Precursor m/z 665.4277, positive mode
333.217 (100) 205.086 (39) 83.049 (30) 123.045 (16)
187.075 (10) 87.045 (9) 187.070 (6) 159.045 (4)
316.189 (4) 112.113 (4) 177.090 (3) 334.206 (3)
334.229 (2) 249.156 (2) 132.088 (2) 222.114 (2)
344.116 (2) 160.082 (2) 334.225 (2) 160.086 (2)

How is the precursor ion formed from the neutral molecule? [2M+H]+
Which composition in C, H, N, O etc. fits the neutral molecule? C19H28N2O3
Top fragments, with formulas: 333.217 C19H29N2O3+, 205.086 C12H13O3+, 187.075 C12H11O2+, 123.045 C7H7O2+, 83.049 C5H7O+
Structural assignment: CC(N)C1CCCN(C(=O)c2ccccc2OCC2CCCO2)C1
Instrument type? Bruker timsTOF Pro 2
Energy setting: 60 eV
CCS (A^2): 252.3
